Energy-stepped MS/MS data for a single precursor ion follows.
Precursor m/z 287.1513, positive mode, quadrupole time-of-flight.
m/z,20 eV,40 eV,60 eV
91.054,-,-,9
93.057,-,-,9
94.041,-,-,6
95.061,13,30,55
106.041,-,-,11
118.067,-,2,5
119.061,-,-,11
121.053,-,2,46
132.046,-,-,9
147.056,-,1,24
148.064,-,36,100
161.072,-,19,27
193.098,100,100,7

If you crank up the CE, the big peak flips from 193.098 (C10H13N2O2+) to 148.064 (C8H8N2O+).
{"adduct": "[M+H]+", "fragments": "193.098 C10H13N2O2+; 161.072 C9H9N2O+; 148.064 C8H8N2O+; 147.056 C8H7N2O+; 119.061 C7H7N2+; 95.061 C5H7N2+", "formula": "C15H18N4O2", "smiles": "n1c(NCc2c[nH]nc2C)oc2ccc(CCOC)cc12", "name": "5-(2-methoxyethyl)-N-[(3-methyl-1H-pyrazol-4-yl)methyl]-1,3-benzoxazol-2-amine"}
